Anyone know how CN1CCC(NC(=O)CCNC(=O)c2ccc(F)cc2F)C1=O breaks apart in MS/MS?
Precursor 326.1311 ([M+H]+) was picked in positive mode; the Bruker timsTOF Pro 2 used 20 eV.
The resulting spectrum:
strong (>30%): 212.052 [C10H8F2NO2+]
medium (5-30%): 115.087 [C5H11N2O+] 141.015 [C7H3F2O+] 170.042 [C8H6F2NO+] 326.131 [C15H18F2N3O3+]
weak (<5%): 151.088 169.098
CCS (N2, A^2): 170.9
